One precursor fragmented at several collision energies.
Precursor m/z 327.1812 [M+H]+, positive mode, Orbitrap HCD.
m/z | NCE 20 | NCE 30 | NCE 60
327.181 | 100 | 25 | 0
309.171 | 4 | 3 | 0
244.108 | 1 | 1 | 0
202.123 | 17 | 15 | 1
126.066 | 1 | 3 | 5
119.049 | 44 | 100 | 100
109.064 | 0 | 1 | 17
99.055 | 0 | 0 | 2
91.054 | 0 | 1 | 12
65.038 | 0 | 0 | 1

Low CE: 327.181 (C18H23N4O2+) most intense. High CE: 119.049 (C8H7O+) most intense.
{"fragments": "202.123 C13H16NO+; 119.049 C8H7O+; 91.054 C7H7+", "formula": "C18H22N4O2", "smiles": "COc1cc(NC2CCN(C(=O)c3cccc(C)c3)CC2)ncn1"}
